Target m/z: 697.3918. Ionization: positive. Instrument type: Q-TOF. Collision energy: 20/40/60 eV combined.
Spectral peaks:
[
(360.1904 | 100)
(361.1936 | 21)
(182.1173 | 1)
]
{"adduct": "[2M+Na]+", "neutral_mass": "337.2002", "formula": "C17H27N3O4", "rdbe": "6", "smiles": "CCc1n[nH]c(=O)c(C(=O)N2CC(COC)OC(C)(C)C2)c1CC", "name": "5,6-diethyl-4-[6-(methoxymethyl)-2,2-dimethylmorpholine-4-carbonyl]-2,3-dihydropyridazin-3-one"}
